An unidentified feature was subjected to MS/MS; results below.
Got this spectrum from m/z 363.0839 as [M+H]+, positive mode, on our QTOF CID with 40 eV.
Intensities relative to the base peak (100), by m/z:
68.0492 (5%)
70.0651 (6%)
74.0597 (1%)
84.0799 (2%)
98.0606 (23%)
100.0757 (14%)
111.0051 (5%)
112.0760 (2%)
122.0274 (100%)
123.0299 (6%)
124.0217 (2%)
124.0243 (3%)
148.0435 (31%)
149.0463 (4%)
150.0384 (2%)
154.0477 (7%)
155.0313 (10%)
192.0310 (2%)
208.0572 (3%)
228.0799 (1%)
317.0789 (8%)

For [M+H]+ the neutral molecule weighs 363.0839 - 1.0073 = 362.0766.
My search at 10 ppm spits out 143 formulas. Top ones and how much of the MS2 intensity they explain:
C13H15FN2O9 +1.3 ppm, 99%
C11H17F3N2O6S +1.9 ppm, 99%
C14H11FN6O5 -2.4 ppm, 100%
C14H14ClF3N4O2 +2.4 ppm, 100%
C13H14F3N4O3P +2.9 ppm, 100%
Coverage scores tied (C11H17F3N2O6S, C14H11FN6O5); formula set to C11H17F3N2O6S (+1.9 ppm, RDBE 3).
Assigned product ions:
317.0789 C10H16F3N2O4S+, loss of formic acid (or H2O + CO) (CH2O2)
155.0313 C5H6F3O2+, loss of C6H12N2O4S
154.0477 C5H7F3NO+, loss of C6H11NO5S
148.0435 C5H10NO2S+, loss of C6H8F3NO4
122.0274 C3H8NO2S+, loss of C8H10F3NO4
111.0051 C3H2F3O+, loss of C8H16N2O5S
100.0757 C5H10NO+, loss of C6H8F3NO5S; methylene-morpholinium
98.0606 C5H8NO+, loss of C6H10F3NO5S
70.0651 C4H8N+, loss of C7H10F3NO6S
Fragment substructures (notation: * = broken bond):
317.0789 *CN(CC1CN(C(=O)CC(F)(F)F)CCO1)S(C)(=O)=O
122.0274 *CN(C*)S(C)(=O)=O
111.0051 *C(=O)CC(F)(F)F
100.0757 *CC1CN(*)CCO1
Structure: CS(=O)(=O)N(CC(=O)O)CC1CN(C(=O)CC(F)(F)F)CCO1 (C11H17F3N2O6S).
